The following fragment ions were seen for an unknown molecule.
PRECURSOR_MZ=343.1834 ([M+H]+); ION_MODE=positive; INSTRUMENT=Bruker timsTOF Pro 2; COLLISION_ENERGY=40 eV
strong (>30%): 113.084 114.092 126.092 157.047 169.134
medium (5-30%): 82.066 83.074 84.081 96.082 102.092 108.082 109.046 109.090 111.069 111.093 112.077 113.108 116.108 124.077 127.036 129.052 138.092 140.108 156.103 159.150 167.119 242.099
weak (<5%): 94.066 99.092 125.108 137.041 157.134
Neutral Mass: 342.1755
Precursor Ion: C17H25F2N2O3+
Fragments: 169.134 C9H17N2O+, 157.047 C8H7F2O+, 126.092 C7H12NO+, 114.092 C6H12NO+, 113.084 C6H11NO+
Formula: C17H24F2N2O3
Rdbe: 6
Groups: amide; methoxy; tertiary amine; benzene ring; aryl fluoride
Smiles: COCCN1CCCN(C(=O)C(C)Oc2ccc(F)c(F)c2)CC1
Name: 2-(3,4-difluorophenoxy)-1-[4-(2-methoxyethyl)-1,4-diazepan-1-yl]propan-1-one
